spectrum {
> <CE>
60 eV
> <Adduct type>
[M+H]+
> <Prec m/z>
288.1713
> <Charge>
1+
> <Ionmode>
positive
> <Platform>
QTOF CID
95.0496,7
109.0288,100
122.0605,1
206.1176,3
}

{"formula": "C16H21N3O2", "smiles": "Cc1cnn(CC2CCCCN2C(=O)c2ccc(C)o2)c1"}
